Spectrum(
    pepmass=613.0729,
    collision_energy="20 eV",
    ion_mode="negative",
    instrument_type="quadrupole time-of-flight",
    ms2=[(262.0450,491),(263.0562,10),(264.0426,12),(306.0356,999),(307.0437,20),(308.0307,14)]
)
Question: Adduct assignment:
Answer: [2M-H]-
Question: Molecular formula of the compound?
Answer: C15H11ClFNO3
